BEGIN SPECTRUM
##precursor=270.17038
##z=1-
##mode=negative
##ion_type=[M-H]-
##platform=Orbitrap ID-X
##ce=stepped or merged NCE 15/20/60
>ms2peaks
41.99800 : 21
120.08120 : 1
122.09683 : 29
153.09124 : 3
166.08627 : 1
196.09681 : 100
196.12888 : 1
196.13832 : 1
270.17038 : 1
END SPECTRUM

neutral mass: 271.1784
precursor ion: C14H24NO4-
fragments: 196.09681 C10H14NO3-, 122.09683 C8H12N-, 41.99800 CNO-
formula: C14H25NO4
smiles: N(C(=O)OC(C)(C)C)C(CC1CCCCC1)C(=O)O
name: Boc-dl-cha-oh
